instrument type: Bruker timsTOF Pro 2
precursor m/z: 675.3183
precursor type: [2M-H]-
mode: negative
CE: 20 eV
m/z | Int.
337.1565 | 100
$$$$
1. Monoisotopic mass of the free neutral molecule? 338.1630
2. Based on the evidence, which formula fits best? C20H22N2O3
